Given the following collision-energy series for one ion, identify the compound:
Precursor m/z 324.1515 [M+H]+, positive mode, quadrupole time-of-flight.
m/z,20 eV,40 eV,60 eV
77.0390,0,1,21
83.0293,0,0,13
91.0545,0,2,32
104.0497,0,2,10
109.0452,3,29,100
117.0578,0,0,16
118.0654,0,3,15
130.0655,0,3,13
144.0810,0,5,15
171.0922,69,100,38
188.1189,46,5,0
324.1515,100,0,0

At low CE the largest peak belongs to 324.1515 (C19H19FN3O+); by high CE, 109.0452 (C7H6F+) is largest.
1. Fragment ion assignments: 171.0922 C11H11N2+; 117.0578 C8H7N+; 109.0452 C7H6F+; 104.0497 C7H6N+; 91.0545 C7H7+; 77.0390 C6H5+
2. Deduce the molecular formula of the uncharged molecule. C19H18FN3O
3. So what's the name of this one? 2-(2-fluorophenyl)-N-[2-(1-phenyl-1H-pyrazol-3-yl)ethyl]acetamide
4. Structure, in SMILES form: O=C(Cc1ccccc1F)NCCc1ccn(-c2ccccc2)n1
